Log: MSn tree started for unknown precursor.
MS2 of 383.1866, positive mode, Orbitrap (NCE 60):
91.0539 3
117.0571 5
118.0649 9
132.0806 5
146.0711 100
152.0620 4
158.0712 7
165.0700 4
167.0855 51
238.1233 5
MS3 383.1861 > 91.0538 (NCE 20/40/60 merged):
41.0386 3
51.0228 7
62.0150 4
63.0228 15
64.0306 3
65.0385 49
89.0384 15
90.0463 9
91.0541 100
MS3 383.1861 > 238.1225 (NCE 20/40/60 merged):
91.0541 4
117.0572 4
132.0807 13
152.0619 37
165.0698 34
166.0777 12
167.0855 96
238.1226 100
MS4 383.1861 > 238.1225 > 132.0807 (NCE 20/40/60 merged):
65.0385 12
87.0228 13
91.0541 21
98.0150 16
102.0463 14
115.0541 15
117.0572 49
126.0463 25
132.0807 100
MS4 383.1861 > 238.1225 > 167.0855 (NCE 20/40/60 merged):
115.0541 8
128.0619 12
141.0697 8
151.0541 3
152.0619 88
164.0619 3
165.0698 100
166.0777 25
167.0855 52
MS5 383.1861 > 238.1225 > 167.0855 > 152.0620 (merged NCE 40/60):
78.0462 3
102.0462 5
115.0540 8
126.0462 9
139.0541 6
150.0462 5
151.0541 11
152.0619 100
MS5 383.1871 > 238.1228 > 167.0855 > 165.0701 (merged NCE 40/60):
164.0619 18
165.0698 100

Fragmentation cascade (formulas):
C24H23N4O+ -(C17H16N4O)-> C7H7+
C24H23N4O+ -(C8H7N3)-> C16H16NO+ -(C7H6O)-> C9H10N+
C24H23N4O+ -(C8H7N3)-> C16H16NO+ -(C3H5NO)-> C13H11+ -(CH3)-> C12H8+
C24H23N4O+ -(C8H7N3)-> C16H16NO+ -(C3H5NO)-> C13H11+ -(H2)-> C13H9+
Adduct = [M+H]+
Formula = C24H22N4O
Smiles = O=C(NCCn1cc(-c2cccnc2)cn1)C(c1ccccc1)c1ccccc1
